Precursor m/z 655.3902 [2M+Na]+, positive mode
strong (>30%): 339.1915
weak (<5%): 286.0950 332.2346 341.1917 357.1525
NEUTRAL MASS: 316.2012
FORMULA: C16H24N6O
FRAGMENTS: 339.1915 C16H24N6NaO+
GROUPS: amide, piperidine, pyrazole
SMILES: C1CCC(n2ccnn2)CN1C(=O)c1cn(C)nc1C(C)(C)C
INSTRUMENT: Bruker timsTOF Pro 2
COLLISION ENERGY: 20 eV
CCS: 252.0
